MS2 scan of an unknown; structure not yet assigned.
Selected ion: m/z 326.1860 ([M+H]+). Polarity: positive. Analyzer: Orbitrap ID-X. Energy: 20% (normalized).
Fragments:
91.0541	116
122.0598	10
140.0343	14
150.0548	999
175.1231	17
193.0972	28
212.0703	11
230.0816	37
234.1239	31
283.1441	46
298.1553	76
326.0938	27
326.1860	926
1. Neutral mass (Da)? 325.1790
2. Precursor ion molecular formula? C19H24N3O2+
3. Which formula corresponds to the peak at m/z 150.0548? C8H8NO2+
4. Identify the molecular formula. C19H23N3O2
5. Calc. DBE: 10
6. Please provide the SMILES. CCOc1ncccc1C(=O)N1CCN(Cc2ccccc2)CC1
